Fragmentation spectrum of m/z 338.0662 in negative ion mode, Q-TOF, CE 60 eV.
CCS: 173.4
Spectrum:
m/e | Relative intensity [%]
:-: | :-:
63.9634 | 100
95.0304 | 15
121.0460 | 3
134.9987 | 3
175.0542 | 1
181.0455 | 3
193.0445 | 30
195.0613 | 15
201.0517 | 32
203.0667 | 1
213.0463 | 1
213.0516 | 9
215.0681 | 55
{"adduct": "[M-H]-", "neutral_mass": "339.0741", "formula": "C16H15F2NO3S", "smiles": "CNC(=O)CS(=O)(=O)C(c1ccc(F)cc1)c1ccc(F)cc1"}
